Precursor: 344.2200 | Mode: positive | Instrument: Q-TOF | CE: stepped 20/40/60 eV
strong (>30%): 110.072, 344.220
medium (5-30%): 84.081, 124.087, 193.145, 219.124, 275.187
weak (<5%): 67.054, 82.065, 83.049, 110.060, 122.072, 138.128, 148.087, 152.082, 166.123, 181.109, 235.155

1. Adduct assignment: [M+H]+
2. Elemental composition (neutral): C17H25N7O
3. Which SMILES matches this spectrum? C1CC(N(C)c2cccnn2)CCN1C(=O)C(C(C)C)n1cncn1
4. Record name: 3-methyl-1-{4-[methyl(pyridazin-3-yl)amino]piperidin-1-yl}-2-(1H-1,2,4-triazol-1-yl)butan-1-one
